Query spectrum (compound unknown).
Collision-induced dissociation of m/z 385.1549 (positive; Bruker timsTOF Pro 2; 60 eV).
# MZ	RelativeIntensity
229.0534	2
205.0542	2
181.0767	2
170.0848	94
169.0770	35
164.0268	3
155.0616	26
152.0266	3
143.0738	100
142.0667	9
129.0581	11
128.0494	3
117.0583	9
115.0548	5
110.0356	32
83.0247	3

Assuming [M+H]+, subtracting the adduct gives 385.1549 - 1.0073 = 384.1476 Da for the neutral.
Taking C19H21ClN6O from the 115 candidates at 10 ppm (+2.8 ppm error, RDBE 12).
Peak-by-peak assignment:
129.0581 C9H7N+, loss of C10H15ClN5O
117.0583 C8H7N+, loss of C11H15ClN5O
110.0356 C4H4N3O+, loss of C15H18ClN3
Observed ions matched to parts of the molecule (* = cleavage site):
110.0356 *C(=O)c1ncn(C)n1
Annotation: Cn1cnc(C(=O)N2Cc3cnn(-c4ccccc4Cl)c3CC(C)(C)C2)n1, C19H21ClN6O
